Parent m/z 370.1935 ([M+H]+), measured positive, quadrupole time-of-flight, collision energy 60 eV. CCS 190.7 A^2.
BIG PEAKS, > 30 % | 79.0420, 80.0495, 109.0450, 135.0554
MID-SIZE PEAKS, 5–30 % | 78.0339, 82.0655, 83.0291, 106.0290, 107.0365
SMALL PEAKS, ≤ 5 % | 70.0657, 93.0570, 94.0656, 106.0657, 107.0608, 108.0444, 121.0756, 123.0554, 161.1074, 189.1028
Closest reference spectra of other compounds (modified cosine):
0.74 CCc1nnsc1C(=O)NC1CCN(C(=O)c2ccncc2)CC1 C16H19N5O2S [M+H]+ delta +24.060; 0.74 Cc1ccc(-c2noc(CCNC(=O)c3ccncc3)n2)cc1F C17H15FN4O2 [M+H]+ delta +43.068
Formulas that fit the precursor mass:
C13H26ClF2N7O (+1.8 ppm), C21H24FN3O2 (+2.6 ppm), C13H28FN5O4S (+4.4 ppm), C19H32NO2PS (-7.9 ppm); 50 CHNOPSFCl formulas within 10 ppm
Based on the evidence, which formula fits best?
C21H24FN3O2
Notable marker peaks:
109.0450 = fluorobenzyl
Output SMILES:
c1cnccc1C(=O)N1CCC(NC(=O)C(C)Cc2ccccc2F)CC1
